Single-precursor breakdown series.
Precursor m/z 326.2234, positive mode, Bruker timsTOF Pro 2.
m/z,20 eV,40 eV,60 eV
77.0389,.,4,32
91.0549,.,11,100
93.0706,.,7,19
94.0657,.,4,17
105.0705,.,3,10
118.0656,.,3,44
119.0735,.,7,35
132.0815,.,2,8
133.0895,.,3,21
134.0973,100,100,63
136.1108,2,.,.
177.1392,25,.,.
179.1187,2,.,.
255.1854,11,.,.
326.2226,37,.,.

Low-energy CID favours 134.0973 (C9H12N+), whereas high-energy CID favours 91.0549 (C7H7+).
Question: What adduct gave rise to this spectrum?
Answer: [M+H]+
Question: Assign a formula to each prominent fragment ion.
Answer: 255.1854 C17H23N2+, 177.1392 C11H17N2+, 134.0973 C9H12N+, 133.0895 C9H11N+, 119.0735 C8H9N+, 118.0656 C8H8N+, 93.0706 C7H9+, 91.0549 C7H7+
Question: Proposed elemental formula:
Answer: C20H27N3O
Question: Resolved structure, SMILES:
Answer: CN(C)c1cccc(CN(C)CC(=O)Nc2ccc(C)cc2C)c1
